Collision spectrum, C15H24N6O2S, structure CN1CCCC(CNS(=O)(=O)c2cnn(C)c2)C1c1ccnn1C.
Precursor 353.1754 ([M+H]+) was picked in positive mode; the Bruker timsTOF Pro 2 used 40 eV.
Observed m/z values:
80.0497 167
81.0573 116
84.0807 86
95.0608 484
96.0811 156
97.0766 142
97.0889 156
98.0964 86
110.0968 420
133.0767 113
135.0922 419
145.0071 999
149.1076 551
161.1077 253
180.1500 164
192.1499 192
